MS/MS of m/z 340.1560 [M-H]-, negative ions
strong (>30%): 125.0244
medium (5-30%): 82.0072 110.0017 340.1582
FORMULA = C20H23NO4
FRAGMENTS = 125.0244 C6H5O3-, 110.0017 C5H2O3-, 82.0072 C4H2O2-
SMILES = COc1coc(C(=O)NCC2(c3ccc(C)c(C)c3)CCC2)cc1=O
INSTRUMENT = Bruker timsTOF Pro 2
COLLISION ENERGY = 20 eV
CCS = 193.2
